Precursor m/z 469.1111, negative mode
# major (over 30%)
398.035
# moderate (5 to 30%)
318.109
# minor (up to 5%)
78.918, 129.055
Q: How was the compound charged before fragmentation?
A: [M-H]-
Q: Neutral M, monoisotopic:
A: 470.1178
Q: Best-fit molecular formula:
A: C20H23BrN8O
Q: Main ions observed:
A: 398.035 C16H13BrN7O-; 318.109 C16H12N7O-; 78.918 Br-
Q: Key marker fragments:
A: 78.918 = bromide
Q: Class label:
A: Benzene and substituted derivatives / N-phenylureas
Q: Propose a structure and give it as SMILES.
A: O=C(Nc1cccc(Nc2ncc(Br)c(NCCc3cnc[nH]3)n2)c1)N1CCCC1
Q: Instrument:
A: Orbitrap ID-X
Q: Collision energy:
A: 20% (normalized)
